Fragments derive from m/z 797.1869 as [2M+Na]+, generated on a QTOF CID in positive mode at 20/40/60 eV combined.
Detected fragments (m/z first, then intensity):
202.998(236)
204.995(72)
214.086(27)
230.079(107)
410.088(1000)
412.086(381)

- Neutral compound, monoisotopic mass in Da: 387.0986
- Neutral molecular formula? C19H18ClN3O4
- Present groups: amide; benzene ring; aryl chloride
- Suggested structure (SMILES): CCOc1ccc(-c2nonc2NC(=O)c2ccc(Cl)cc2)cc1OCC
